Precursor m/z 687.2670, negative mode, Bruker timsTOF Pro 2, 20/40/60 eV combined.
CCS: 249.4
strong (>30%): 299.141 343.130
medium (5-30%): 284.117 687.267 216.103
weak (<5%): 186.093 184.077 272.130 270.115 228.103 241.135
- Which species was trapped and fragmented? [2M-H]-
- Identify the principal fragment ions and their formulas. 343.130 C18H19N2O5-; 299.141 C17H19N2O3-; 216.103 C13H14NO2-; 186.093 C12H12NO-
- Interpret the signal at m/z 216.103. C13H14NO2-
- Which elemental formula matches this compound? C18H20N2O5
- Which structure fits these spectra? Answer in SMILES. Cc1cc(C2(NC(=O)c3cccc(CC(=O)O)c3)CCOCC2)on1
